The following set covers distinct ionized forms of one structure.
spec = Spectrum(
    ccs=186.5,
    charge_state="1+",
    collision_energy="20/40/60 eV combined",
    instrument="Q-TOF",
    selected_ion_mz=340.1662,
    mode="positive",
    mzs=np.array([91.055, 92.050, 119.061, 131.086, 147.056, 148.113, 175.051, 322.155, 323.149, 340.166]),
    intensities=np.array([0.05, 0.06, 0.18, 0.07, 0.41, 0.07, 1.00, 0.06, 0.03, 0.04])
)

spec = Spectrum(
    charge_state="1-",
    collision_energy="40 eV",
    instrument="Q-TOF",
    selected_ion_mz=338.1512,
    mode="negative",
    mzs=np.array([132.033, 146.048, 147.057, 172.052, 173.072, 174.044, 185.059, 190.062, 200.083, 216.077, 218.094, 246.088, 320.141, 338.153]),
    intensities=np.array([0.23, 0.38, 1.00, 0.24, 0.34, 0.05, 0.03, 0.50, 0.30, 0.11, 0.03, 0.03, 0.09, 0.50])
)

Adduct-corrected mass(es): 339.1589 from 340.1662 as [M+H]+; 339.1585 from 338.1512 as [M-H]-.
1. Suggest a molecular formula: C19H21N3O3
2. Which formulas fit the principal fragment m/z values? from the [M+H]+ precursor, 175.051 C9H7N2O2+; 148.113 C10H14N+; 147.056 C8H7N2O+; 131.086 C10H11+; 119.061 C7H7N2+
3. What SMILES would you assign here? CC(NC(=O)c1ccc2[nH]c(=O)n(C)c2c1)C(O)Cc1ccccc1
